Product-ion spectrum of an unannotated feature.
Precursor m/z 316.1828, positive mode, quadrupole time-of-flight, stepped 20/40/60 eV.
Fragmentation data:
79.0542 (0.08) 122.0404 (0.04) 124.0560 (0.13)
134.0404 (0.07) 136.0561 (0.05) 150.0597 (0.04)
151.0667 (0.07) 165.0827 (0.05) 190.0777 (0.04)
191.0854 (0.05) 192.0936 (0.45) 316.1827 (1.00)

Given [M+H]+, one obtains M = 316.1828 - 1.0073 = 315.1755 Da.
Of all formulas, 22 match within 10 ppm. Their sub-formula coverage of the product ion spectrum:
C18H22FN3O +2.6 ppm, 96%
C8H20F3N9O +3.9 ppm, 51%
C21H21N3 +6.3 ppm, 49%
C11H19F2N9 +7.5 ppm, 92%
C13H25N5O2S +8.3 ppm, 64%
Going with C18H22FN3O here - most fragments fit it, +2.6 ppm off, RDBE 9.
Key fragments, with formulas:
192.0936 C10H11FN3+, loss of C8H12O
190.0777 C10H9FN3+, loss of C8H14O
79.0542 C6H7+, loss of C12H16FN3O
Substructures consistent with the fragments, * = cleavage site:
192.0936 *Nc1c(-c2ccc(F)cc2)ncn1C
190.0777 *Nc1c(-c2ccc(F)cc2)ncn1C
79.0542 *c1ccc(*)cc1
Solution: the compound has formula C18H22FN3O and SMILES Cn1cnc(-c2ccc(F)cc2)c1NC(=O)CCC1CCCC1.
